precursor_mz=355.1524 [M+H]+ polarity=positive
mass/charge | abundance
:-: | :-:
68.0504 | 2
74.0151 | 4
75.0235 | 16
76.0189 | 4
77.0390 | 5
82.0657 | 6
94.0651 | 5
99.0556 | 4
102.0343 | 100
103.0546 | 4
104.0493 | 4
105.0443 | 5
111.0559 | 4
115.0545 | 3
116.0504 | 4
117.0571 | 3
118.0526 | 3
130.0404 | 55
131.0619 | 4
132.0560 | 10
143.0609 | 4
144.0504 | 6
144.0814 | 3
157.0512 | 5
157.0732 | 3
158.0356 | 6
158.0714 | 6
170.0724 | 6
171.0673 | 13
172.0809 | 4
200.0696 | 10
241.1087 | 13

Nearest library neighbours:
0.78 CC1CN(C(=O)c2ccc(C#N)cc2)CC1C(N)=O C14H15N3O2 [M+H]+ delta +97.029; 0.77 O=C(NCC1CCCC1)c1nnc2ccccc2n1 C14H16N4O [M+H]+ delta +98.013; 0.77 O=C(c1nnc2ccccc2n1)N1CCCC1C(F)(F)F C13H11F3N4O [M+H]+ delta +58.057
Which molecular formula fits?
C17H18N6O3
Major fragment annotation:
241.1087 C13H13N4O+, 171.0673 C9H7N4+, 158.0356 C8H4N3O+, 157.0512 C8H5N4+, 132.0560 C7H6N3+, 130.0404 C7H4N3+, 82.0657 C5H8N+, 77.0390 C6H5+
Translate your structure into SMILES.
CN(C(=O)c1nnc2ccccc2n1)C1COCC1Oc1cnn(C)c1
Instrument:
Bruker timsTOF Pro 2
Collision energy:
60 eV
Collision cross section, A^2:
179.2
